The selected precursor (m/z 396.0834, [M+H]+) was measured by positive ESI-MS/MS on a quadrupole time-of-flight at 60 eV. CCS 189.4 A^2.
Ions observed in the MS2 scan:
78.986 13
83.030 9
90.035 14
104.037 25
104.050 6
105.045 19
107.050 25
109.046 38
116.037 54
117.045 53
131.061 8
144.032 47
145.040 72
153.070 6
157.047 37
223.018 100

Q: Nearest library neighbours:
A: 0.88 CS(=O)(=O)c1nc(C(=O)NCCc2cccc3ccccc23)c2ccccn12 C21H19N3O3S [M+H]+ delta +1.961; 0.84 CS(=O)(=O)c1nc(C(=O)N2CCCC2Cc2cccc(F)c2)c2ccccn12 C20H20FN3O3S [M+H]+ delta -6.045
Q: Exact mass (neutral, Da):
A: 395.0751
Q: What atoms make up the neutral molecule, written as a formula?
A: C17H15F2N3O4S
Q: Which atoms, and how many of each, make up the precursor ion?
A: C17H16F2N3O4S+
Q: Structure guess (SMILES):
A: CS(=O)(=O)c1nc(C(=O)NCc2cccc(OC(F)F)c2)c2ccccn12
